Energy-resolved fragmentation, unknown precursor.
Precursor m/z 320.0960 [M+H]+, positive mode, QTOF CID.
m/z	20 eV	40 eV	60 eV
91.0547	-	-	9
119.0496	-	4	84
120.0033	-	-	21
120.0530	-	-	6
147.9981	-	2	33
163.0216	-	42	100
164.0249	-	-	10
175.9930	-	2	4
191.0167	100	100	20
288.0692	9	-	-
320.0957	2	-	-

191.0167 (C10H7O2S+) dominates at low energy and 163.0216 (C9H7OS+) at high energy.
{"fragments": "191.0167 C10H7O2S+; 163.0216 C9H7OS+; 147.9981 C8H4OS+; 120.0033 C7H4S+", "formula": "C16H17NO4S", "smiles": "COC(=O)CC1(NC(=O)c2cc3ccc(OC)cc3s2)CC1"}
